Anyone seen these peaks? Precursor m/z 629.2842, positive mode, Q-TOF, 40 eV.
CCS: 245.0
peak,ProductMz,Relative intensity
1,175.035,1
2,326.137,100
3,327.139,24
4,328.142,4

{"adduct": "[2M+Na]+", "formula": "C17H21NO4", "fragments": "326.137 C17H21NNaO4+"}
